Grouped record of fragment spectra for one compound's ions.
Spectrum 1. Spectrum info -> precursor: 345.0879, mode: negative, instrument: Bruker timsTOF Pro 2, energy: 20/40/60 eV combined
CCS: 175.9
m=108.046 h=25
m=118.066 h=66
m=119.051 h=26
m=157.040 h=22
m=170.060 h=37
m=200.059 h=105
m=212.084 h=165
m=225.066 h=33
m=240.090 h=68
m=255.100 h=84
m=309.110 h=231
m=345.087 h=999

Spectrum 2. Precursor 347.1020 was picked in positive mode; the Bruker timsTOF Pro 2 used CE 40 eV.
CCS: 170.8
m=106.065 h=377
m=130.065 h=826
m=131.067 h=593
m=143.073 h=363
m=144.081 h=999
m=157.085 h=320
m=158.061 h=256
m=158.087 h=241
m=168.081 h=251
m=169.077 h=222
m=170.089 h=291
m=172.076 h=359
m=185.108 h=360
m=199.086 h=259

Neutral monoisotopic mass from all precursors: 346.0952 from 345.0879 as [M-H]-; 346.0947 from 347.1020 as [M+H]+.
Q: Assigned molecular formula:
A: C15H15ClN6O2
Q: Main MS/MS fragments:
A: from the [M-H]- precursor, 309.110 C15H13N6O2-; 118.066 C8H8N-
Q: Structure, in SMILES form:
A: Cc1noc(Cl)c1CCC(=O)Nc1cccc(Cc2nn[nH]n2)c1
